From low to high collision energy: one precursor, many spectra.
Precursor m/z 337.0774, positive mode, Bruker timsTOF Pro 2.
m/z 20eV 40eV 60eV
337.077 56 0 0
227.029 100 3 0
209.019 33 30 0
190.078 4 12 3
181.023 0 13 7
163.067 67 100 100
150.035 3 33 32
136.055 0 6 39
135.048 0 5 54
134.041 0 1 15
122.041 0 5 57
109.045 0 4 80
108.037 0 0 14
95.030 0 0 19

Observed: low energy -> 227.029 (C9H8FN2O2S+) base peak; high energy -> 163.067 (C9H8FN2+) base peak.
ADDUCT: [M+H]+
FORMULA: C14H13FN4O3S
SMILES: CCc1nc(CS(=O)(=O)c2nccn2-c2cccc(F)c2)no1
